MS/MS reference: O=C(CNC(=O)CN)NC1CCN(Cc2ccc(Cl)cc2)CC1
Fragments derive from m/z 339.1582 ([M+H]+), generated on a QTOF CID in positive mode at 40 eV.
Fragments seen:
125.0160	999	C7H6Cl+
208.0898	175	C12H15ClN+
282.1379	92	C14H21ClN3O+
Collision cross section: 181.3
